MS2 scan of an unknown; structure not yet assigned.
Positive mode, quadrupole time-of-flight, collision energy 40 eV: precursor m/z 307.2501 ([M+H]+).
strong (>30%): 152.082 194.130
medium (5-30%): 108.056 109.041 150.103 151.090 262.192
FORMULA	C17H30N4O
SMILES	Cc1cc(C(=O)N(CCN(C)C)C2CCCC2)nn1C(C)C
